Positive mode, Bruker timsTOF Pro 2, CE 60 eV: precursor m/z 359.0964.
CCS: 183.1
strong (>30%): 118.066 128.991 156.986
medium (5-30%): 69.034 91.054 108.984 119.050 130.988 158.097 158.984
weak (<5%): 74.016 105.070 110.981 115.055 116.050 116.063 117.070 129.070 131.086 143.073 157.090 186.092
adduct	[M+H]+
formula	C19H16ClFN2O2
smiles	c1(-c2nc(CCNC(=O)c3cccc(Cl)c3F)co2)ccc(C)cc1
